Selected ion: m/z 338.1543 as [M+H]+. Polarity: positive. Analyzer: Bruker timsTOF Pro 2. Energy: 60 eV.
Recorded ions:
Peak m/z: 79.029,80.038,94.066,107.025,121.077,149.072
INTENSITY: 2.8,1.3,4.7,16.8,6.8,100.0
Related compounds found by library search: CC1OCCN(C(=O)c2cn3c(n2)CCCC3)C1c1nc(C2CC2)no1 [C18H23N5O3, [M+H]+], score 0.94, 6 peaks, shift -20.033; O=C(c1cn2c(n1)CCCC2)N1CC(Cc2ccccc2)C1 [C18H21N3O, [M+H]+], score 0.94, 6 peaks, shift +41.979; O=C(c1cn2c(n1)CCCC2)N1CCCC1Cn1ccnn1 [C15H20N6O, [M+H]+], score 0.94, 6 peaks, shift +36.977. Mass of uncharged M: 337.1460. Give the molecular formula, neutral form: C16H23N3O3S. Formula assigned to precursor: C16H24N3O3S+. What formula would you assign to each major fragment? 149.072 C8H9N2O+, 121.077 C7H9N2+, 107.025 C5H3N2O+. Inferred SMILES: O=C(c1cn2c(n1)CCCC2)N1CCCC2(CCS(=O)(=O)C2)C1. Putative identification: 7-{5H,6H,7H,8H-imidazo[1,2-a]pyridine-2-carbonyl}-2lambda6-thia-7-azaspiro[4.5]decane-2,2-dione.
